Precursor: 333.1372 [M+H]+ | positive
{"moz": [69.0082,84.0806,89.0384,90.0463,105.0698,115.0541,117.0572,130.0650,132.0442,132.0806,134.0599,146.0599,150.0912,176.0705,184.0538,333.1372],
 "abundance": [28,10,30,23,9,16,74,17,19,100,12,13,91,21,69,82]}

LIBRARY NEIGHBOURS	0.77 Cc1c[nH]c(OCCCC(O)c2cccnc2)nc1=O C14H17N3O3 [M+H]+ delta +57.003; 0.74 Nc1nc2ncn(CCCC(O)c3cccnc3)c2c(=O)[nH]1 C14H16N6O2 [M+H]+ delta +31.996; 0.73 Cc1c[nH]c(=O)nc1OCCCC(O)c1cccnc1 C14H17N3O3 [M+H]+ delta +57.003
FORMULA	C16H20N4O2S
SMILES	CCCCc1nnc(NC(=O)N2CC(CO)c3ccccc32)s1
INSTRUMENT	Orbitrap ID-X, MSn scans merged into one pseudo-MS2
COLLISION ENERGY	merged NCE 15/20/30/40/60
